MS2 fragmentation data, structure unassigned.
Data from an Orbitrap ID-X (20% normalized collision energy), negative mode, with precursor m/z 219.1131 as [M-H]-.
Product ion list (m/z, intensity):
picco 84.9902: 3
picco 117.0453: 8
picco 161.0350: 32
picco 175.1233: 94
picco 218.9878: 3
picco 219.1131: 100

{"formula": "C12H16N2O2", "smiles": "C(=O)(O)c1ccnc(N2CCCCC2C)c1"}
